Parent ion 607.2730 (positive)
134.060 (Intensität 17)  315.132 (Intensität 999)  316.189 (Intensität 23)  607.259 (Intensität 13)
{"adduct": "[2M+Na]+", "neutral_mass": "292.1423", "formula": "C15H20N2O4", "fragments": "315.132 C15H20N2NaO4+", "rdbe": "7", "smiles": "CC(C)Oc1ccc(C(=O)NC2CCCC2C(=O)O)cn1", "instrument": "Bruker timsTOF Pro 2", "collision_energy": "40 eV", "ccs": "247.7"}
